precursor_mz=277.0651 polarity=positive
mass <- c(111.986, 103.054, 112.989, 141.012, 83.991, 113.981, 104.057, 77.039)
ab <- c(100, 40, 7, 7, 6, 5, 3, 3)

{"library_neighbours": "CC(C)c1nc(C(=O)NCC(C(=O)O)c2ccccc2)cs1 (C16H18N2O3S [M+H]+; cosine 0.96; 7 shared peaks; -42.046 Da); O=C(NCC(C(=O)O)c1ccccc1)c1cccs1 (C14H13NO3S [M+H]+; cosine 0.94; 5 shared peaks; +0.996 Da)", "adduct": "[M+H]+", "candidate_formulas": "C8H7F3N6O2 (-1.6 ppm), C10H19ClF2S2 (-2.4 ppm), C13H12N2O3S (+3.5 ppm), C8H18FO5PS (-6.7 ppm); 49 CHNOPSFCl formulas within 10 ppm", "formula": "C13H12N2O3S", "fragments": "141.012 C5H5N2OS+; 111.986 C4H2NOS+; 103.054 C8H7+; 83.991 C3H2NS+", "diagnostic_ions": "77.039 = phenyl", "smiles": "O=C(NCC(C(=O)O)c1ccccc1)c1cscn1", "name": "2-phenyl-3-[(1,3-thiazol-4-yl)formamido]propanoic acid", "instrument": "Bruker timsTOF Pro 2", "collision_energy": "40 eV", "ccs": "156.6"}
